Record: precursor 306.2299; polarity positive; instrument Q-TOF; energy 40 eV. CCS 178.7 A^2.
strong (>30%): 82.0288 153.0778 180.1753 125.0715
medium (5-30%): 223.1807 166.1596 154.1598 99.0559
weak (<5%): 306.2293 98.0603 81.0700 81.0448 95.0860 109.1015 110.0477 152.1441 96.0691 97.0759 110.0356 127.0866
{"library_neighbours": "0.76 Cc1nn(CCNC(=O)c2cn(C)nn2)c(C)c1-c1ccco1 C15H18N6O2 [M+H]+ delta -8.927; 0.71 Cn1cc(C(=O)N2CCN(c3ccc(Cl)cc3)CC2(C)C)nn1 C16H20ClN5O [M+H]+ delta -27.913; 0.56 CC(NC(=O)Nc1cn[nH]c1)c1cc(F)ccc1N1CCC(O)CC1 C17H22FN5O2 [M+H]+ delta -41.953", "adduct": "[M+H]+", "neutral_mass": "305.2216", "formula": "C16H27N5O", "fragments": "180.1753 C12H22N+, 153.0778 C6H9N4O+, 82.0288 C4H4NO+", "smiles": "Cn1cc(C(=O)NCCN2CCC3(CCCCC3)CC2)nn1"}
